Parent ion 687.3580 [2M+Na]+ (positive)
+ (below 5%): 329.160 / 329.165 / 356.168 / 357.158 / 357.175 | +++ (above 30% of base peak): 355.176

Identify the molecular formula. C17H24N4O3
Label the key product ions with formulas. 329.160 C15H22N4NaO3+
Sum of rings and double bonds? 8
Best-matching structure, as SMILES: Cc1nc(C(=O)N(C)C)ccc1C(=O)N1CCC(C)CC1C(N)=O
Instrument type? Bruker timsTOF Pro 2
Which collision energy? 20 eV
CCS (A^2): 263.7
